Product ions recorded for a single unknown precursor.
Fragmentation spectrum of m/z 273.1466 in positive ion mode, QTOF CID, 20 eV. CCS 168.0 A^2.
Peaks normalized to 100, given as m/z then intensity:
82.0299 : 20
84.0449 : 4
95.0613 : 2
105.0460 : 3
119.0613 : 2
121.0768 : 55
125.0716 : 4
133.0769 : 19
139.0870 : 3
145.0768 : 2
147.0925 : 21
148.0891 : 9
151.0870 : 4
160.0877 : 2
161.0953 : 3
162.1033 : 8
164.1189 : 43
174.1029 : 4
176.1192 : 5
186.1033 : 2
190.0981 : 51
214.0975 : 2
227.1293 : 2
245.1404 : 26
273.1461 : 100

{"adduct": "[M+H]+", "fragments": "190.0981 C10H12N3O+; 164.1189 C9H14N3+; 162.1033 C9H12N3+; 148.0891 C8H10N3+; 147.0925 C9H11N2+; 133.0769 C8H9N2+; 121.0768 C7H9N2+; 82.0299 C4H4NO+", "formula": "C13H16N6O", "groups": "amide; aniline nitrogen; pyridine; piperazine", "name": "1-(1-methyl-1H-1,2,3-triazole-5-carbonyl)-4-(pyridin-2-yl)piperazine", "smiles": "Cn1nncc1C(=O)N1CCN(c2ccccn2)CC1"}
